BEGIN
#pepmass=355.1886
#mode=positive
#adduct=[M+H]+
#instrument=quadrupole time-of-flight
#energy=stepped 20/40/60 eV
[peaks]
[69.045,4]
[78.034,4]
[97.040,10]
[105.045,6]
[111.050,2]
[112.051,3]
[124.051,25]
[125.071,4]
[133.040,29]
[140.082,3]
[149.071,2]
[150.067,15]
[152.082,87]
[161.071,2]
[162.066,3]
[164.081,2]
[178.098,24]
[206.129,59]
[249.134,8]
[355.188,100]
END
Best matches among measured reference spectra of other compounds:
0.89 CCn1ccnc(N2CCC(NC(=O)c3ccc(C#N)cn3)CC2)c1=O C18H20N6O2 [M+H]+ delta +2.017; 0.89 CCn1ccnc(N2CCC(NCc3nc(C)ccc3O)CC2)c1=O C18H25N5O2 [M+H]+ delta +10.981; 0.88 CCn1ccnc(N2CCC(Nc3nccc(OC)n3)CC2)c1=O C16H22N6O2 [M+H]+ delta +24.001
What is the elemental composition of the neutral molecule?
C18H22N6O2
Can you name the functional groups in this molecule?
amide, nitrile, piperidine
Structure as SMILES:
CCn1ccnc(N2CCC(NC(=O)c3cc(C#N)cn3C)CC2)c1=O
Common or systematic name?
4-cyano-N-[1-(4-ethyl-3-oxo-3,4-dihydropyrazin-2-yl)piperidin-4-yl]-1-methyl-1H-pyrrole-2-carboxamide
